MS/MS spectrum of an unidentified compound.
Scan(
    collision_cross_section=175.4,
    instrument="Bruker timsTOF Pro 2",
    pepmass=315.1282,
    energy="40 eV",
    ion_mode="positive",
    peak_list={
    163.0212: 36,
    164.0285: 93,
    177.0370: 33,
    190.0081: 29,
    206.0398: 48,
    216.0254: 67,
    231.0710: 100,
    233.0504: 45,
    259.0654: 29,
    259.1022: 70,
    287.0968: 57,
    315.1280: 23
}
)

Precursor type [M+H]+; M(neutral) = 315.1282 - 1.0073 = 314.1209 Da.
Entry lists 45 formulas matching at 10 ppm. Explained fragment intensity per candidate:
C16H18N4OS +2.5 ppm, 100%
C14H20FN2O3P +4.3 ppm, 84%
C13H16F2N4O3 +6.0 ppm, 89%
C9H15FN10S +7.4 ppm, 89%
Scoring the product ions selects C16H18N4OS (mass error +2.5 ppm, RDBE 10).
Fragment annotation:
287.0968 C14H15N4OS+, loss of ethylene (C2H4)
259.1022 C13H15N4S+, loss of C3H4O
259.0654 C12H11N4OS+, loss of C4H8
233.0504 C10H9N4OS+, loss of C6H10
231.0710 C11H11N4S+, loss of C5H8O
216.0254 C10H6N3OS+, loss of C6H13N
164.0285 C7H6N3S+, loss of C9H13NO
Which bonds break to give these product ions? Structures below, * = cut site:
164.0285 *c1cnc(-c2ncccn2)s1
The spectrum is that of N,N-dicyclobutyl-2-(pyrimidin-2-yl)-1,3-thiazole-5-carboxamide, C16H18N4OS, SMILES O=C(c1cnc(-c2ncccn2)s1)N(C1CCC1)C1CCC1.
